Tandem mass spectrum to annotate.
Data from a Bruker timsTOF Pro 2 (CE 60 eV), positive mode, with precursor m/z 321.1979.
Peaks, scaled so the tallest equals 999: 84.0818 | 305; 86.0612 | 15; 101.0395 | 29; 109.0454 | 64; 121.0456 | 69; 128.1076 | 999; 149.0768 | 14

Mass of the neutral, [M+H]+ basis: 321.1979 - 1.0073 = 320.1906 Da
Accurate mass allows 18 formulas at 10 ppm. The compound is C18H25FN2O2 (+1.9 ppm, 7 rings plus double bonds).
Main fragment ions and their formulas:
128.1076 C7H14NO+, loss of C11H12FNO
121.0456 C8H6F+, loss of C10H20N2O2
109.0454 C7H6F+, loss of C11H20N2O2; fluorobenzyl
84.0818 C5H10N+, loss of C13H16FNO2
Q: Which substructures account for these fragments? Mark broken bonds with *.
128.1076 *C(C)(C)N1CCOCC1
So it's CC(C)(C(=O)NCC1(c2ccc(F)cc2)CC1)N1CCOCC1, which fits C18H25FN2O2.
